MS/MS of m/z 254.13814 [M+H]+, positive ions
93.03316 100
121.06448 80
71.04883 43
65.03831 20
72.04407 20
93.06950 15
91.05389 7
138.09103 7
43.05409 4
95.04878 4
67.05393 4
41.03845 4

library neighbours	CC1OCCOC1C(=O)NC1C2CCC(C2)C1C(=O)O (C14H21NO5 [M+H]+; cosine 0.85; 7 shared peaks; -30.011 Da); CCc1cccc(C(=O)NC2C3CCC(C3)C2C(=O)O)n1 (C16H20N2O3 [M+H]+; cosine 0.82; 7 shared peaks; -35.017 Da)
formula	C13H19NO4
fragments	138.09103 C8H12NO+; 121.06448 C8H9O+; 93.06950 C7H9+; 93.03316 C6H5O+; 91.05389 C7H7+; 72.04407 C3H6NO+; 71.04883 C4H7O+; 65.03831 C5H5+
rdbe	5
smiles	O=C(NC1C2CCC(C2)C1C(=O)O)C1CCCO1
instrument	Orbitrap ID-X
collision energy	NCE 60
